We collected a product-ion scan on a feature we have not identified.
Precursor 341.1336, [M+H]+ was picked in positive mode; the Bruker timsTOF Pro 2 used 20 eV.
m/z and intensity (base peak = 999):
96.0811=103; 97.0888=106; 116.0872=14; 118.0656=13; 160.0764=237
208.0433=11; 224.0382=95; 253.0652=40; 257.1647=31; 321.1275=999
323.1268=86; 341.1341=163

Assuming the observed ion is [M+H]+, M is 341.1336 - 1.0073 = 340.1263 Da.
formula_candidates=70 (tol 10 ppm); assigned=C16H21FN2O3S; error=+1.9 ppm; rdbe=7
How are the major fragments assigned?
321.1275 C16H21N2O3S+, loss of hydrogen fluoride (FH)
224.0382 C10H10NO3S+, loss of C6H12FN
97.0888 C6H11N+, loss of C10H11FNO3S
96.0811 C6H10N+, loss of C10H12FNO3S
Which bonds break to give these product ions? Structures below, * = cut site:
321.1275 *C1(C)CCCN(S(=O)(=O)c2ccc3c(c2)N(C(C)=O)CC3)C1
224.0382 *S(=O)(=O)c1ccc2c(c1)N(C(C)=O)CC2
97.0888 *N1CCCC(*)(C)C1
96.0811 *N1CCCC(*)(C)C1
Best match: N1(S(=O)(=O)c2ccc3c(c2)N(C(C)=O)CC3)CCCC(C)(F)C1 [C16H21FN2O3S]
